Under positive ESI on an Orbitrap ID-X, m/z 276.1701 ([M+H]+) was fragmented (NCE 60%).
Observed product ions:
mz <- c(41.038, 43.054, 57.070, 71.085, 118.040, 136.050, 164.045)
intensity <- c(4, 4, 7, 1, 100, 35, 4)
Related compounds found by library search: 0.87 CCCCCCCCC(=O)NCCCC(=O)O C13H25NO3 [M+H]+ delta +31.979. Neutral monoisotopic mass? 275.1634. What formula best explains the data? C15H21N3O2. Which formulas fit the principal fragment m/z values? 136.050 C6H6N3O+, 118.040 C6H4N3+, 57.070 C4H9+, 43.054 C3H7+, 41.038 C3H5+. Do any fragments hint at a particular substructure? 57.070 = butyl cation. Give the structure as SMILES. CCCCC(CC)COC(=O)c1ncnc2[nH]ccc12.
